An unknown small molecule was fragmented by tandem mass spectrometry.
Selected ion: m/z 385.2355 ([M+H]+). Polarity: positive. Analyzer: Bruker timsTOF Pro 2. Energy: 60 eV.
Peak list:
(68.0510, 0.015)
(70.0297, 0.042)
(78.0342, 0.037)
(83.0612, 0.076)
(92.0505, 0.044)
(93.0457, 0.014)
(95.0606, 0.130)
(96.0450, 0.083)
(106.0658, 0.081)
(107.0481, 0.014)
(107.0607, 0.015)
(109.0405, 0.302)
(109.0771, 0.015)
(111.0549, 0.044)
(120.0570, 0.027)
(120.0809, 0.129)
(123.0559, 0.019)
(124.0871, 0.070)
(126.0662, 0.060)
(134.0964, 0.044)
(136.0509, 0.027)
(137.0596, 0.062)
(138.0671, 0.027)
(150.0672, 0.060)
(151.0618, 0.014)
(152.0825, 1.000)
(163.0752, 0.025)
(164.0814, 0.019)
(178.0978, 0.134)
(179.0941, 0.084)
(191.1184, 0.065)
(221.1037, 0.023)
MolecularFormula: C20H28N6O2. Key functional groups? methoxy, aniline nitrogen, urea, pyridine, piperazine, pyrimidine. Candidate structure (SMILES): COc1ccnc(N2CCN(C(=O)NCC(c3cccnc3)C(C)C)CC2)n1.
